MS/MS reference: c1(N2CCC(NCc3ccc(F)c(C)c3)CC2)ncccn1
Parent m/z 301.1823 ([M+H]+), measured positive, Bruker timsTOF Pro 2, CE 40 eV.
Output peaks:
30-100%: 108.0562	123.0613	134.0721
5-30%: 103.0548	162.1033
0-5%: 77.0389	79.0294	97.0450	122.0721
